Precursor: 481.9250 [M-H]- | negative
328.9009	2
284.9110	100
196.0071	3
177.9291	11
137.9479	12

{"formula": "C18H11Cl2N3O3S3", "fragments": "284.9110 C10H3Cl2N2S2-; 177.9291 C5H2Cl2NS-; 137.9479 C5NS2-", "groups": "amide, sulfone, nitrile, benzene ring, pyridine, thiophene, aryl chloride", "smiles": "O=C(Nc1ccc(S(C)(=O)=O)cc1)c1cc(C#N)c(Sc2c(Cl)cncc2Cl)s1", "instrument": "Orbitrap ID-X", "collision_energy": "30% (normalized)"}
